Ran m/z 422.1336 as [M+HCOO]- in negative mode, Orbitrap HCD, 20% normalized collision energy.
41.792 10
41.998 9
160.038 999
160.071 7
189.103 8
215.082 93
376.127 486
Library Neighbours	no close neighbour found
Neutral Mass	377.1351
Formula	C19H18F3N3O2
Fragments	376.127 C19H17F3N3O2-, 215.082 C12H11N2O2-, 160.038 C7H5F3N-
Smiles	O=C(NCC1CC(=O)N(c2ccccc2)C1)Nc1ccccc1C(F)(F)F
